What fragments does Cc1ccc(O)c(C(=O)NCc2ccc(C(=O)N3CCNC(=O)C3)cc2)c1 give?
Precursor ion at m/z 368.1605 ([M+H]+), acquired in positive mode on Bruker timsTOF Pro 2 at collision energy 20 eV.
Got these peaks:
| m/z | rel. int. |
|---|---|
| 135.0445 | 999 |
| 217.0979 | 340 |
| 234.1246 | 173 |
| 268.0972 | 22 |
| 351.1353 | 85 |
| 368.1613 | 243 |
CCS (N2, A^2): 182.4
